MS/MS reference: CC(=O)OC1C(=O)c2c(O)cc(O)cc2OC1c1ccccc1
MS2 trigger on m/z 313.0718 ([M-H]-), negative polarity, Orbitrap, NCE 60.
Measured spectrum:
#ProductMz	I	Annotation
59.013	11	C2H3O2-
63.023	25	C5H3-
65.003	11	C4HO-
107.013	14	C6H3O2-
119.050	4	C8H7O-
143.050	20	C10H7O-
145.029	8	C9H5O2-
151.003	6	C7H3O4-
165.070	5
167.049	4	C12H7O-
180.057	3	C13H8O-
181.065	6	C13H9O-
185.060	5	C12H9O2-
197.060	17	C13H9O2-
209.060	14	C14H9O2-
211.039	4	C13H7O3-
253.050	100	C15H9O4-
255.030	5
271.060	4	C15H11O5-
283.025	3
